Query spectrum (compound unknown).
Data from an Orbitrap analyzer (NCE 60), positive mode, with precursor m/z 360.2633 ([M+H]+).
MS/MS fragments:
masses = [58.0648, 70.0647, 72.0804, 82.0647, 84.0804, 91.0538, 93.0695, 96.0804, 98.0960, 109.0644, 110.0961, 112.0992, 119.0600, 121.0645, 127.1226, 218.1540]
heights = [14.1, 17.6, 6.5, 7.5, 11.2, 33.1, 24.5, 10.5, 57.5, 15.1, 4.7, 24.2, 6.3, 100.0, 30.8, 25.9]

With [M+H]+ as the ion type, we get M = 360.2633 - 1.0073 = 359.2560.
Of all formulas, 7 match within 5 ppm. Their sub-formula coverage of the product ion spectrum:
C14H30FN9O +0.8 ppm, 92%
C16H34ClN7 -1.1 ppm, 60%
C19H32F3N3 +3.3 ppm, 62%
C21H33N3O2 -3.5 ppm, 93%
C17H29N9 +4.0 ppm, 64%
The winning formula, C21H33N3O2, shows a -3.5 ppm deviation and RDBE 7.
Can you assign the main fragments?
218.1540 C14H20NO+, loss of C7H14N2O
127.1226 C7H15N2+, loss of C14H19NO2
121.0645 C8H9O+, loss of C13H25N3O
98.0960 C6H12N+, loss of C15H22N2O2
91.0538 C7H7+, loss of C14H27N3O2
Structural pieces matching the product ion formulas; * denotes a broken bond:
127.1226 *CN1CCN(C)CC1C
121.0645 *COc1ccccc1C
91.0538 *c1ccccc1C
Solution: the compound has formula C21H33N3O2 and SMILES Cc1ccccc1OCC(=O)N1CCC(CN2CCN(C)CC2C)CC1.
